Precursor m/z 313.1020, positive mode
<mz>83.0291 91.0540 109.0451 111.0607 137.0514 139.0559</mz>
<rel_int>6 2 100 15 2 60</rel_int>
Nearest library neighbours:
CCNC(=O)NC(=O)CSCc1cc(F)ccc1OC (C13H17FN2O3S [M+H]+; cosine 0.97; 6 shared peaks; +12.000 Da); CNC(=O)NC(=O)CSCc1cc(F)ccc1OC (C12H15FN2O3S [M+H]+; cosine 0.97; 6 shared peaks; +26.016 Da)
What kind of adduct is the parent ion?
[M+H]+
Exact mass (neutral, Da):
312.0944
Which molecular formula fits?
C14H17FN2O3S
Peaks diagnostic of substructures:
109.0451 = fluorobenzyl
Molecular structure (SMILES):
COc1ccc(F)cc1CSCC(=O)NC(=O)NC1CC1
Can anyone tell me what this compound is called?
3-cyclopropyl-1-(2-{[(5-fluoro-2-methoxyphenyl)methyl]sulfanyl}acetyl)urea
Instrument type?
Bruker timsTOF Pro 2
CE:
40 eV
Collision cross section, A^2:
160.2
